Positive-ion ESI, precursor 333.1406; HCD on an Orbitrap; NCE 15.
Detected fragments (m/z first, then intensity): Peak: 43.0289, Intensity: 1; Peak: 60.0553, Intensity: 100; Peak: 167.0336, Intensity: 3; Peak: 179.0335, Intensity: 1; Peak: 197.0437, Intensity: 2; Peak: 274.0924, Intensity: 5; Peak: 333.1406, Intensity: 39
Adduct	[M+H]+
Precursor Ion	C12H21N4O7+
Fragments	274.0924 C11H16NO7+, 60.0553 CH6N3+
Formula	C12H20N4O7
Class	Carboxylic acids and derivatives / Carboxylic acid derivatives
Groups	carboxylic acid, amide, alcohol, guanidine
Smiles	CC(=O)NC1C(N=C(N)N)C=C(C(=O)O)OC1C(O)C(O)CO
Name	Zanamivir
